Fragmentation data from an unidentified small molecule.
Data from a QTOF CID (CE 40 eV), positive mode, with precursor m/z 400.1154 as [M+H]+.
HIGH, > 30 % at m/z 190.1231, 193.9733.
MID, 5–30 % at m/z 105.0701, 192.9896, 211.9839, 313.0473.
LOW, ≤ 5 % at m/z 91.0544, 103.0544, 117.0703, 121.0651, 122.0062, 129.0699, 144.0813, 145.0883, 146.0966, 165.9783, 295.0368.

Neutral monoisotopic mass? 399.1075
What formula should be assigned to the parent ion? C20H22N3O2S2+
Label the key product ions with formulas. 313.0473 C16H13N2OS2+; 295.0368 C16H11N2S2+; 193.9733 C8H4NOS2+; 192.9896 C8H5N2S2+; 190.1231 C12H16NO+; 165.9783 C7H4NS2+; 105.0701 C8H9+; 103.0544 C8H7+
Identify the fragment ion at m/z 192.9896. C8H5N2S2+
Which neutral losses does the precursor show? C4H9NO (morpholine) to 313.0473
What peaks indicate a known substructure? 91.0544 = benzyl/tropylium
Determine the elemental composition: C20H21N3O2S2
Anyone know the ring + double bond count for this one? 12
Identify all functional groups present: amide; tertiary amine; benzene ring; morpholine; thiophene; thiazole
Annotated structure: O=C(NC(CN1CCOCC1)c1ccccc1)c1csc(-c2ccsc2)n1
